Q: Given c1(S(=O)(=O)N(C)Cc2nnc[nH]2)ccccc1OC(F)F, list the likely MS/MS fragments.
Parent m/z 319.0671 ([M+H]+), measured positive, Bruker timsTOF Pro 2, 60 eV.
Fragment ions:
mass/charge:
65.0388, 70.0398, 74.0156, 75.0232, 77.0383, 81.0339, 82.0402, 83.0294, 83.0480, 92.0260, 93.0339, 95.0295, 104.0500, 109.0287, 111.0246, 111.0666, 115.0359, 123.0353, 140.0276, 156.9951
rel. int.:
66, 58, 114, 402, 25, 47, 666, 173, 674, 205, 196, 999, 25, 169, 96, 27, 66, 47, 61, 53
